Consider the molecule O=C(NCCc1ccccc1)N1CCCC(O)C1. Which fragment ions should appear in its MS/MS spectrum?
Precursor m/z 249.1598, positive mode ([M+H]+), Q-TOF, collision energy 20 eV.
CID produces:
30-100%: 84.0807	102.0917	249.1605 | 5-30%: 105.0701	122.0967	128.0709	231.1486 | 0-5%: 110.0606
